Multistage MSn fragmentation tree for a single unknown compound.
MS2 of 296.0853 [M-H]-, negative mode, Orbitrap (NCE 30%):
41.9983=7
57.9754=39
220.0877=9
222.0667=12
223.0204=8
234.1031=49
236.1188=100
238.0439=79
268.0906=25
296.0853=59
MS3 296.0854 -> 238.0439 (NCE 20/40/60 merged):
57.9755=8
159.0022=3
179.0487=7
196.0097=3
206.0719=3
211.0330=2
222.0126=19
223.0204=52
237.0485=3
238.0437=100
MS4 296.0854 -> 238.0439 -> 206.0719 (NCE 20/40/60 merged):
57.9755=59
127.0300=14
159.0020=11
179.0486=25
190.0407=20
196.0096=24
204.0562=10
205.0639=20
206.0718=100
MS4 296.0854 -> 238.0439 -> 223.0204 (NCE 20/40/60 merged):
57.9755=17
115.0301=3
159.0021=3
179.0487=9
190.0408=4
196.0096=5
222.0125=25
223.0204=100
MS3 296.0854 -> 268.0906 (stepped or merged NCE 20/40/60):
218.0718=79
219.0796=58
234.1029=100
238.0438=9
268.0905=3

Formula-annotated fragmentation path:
C16H14N3OS- -(C3H6O)-> C13H8N3S- -(S)-> C13H8N3-
C16H14N3OS- -(C3H6O)-> C13H8N3S- -(CH3)-> C12H5N3S-
C16H14N3OS- -(CO)-> C15H14N3S-
- Give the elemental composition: C16H15N3OS
- Name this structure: Tanaproget
- Proposed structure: CC1(C)OC(=S)Nc2ccc(-c3ccc(C#N)n3C)cc21
